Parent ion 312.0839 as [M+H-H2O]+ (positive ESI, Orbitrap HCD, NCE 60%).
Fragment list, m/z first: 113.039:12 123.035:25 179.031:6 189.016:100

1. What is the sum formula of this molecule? C15H14F3NO4
2. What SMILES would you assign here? c1ccc(C(C)(O)CNC(=O)c2ccc(OC(F)(F)F)cc2)o1
